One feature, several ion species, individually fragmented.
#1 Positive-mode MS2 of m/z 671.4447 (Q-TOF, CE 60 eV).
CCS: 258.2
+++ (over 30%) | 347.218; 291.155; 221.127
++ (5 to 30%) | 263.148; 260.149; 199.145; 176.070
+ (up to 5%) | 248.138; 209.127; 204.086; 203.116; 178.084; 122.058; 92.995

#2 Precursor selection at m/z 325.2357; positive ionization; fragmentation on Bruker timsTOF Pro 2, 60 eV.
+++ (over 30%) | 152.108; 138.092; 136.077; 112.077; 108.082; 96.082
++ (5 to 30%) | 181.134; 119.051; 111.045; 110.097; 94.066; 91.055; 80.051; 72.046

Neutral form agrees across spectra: 324.2277 from 671.4447 as [2M+Na]+; 324.2284 from 325.2357 as [M+H]+.
Formula: C15H28N6O2
Fragments: from the [M+H]+ precursor, 152.108 C9H14NO+, 136.077 C8H10NO+, 112.077 C6H10NO+, 108.082 C7H10N+, 96.082 C6H10N+
Smiles: CN(C)C(=O)CC1(O)CCCN(Cc2nnnn2C(C)(C)C)C1
